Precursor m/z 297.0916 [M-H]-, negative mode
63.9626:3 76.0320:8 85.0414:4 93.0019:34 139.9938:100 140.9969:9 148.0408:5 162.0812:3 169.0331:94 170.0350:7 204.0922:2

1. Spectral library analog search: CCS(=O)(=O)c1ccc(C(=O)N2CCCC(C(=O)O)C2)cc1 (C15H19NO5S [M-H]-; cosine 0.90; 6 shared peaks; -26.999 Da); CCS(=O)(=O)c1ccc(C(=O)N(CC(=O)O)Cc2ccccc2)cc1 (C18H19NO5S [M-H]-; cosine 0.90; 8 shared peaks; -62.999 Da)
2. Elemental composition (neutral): C13H18N2O4S
3. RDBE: 6
4. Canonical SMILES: CCS(=O)(=O)c1ccc(C(=O)NCCNC(C)=O)cc1
5. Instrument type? Bruker timsTOF Pro 2
6. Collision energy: 40 eV
7. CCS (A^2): 173.7
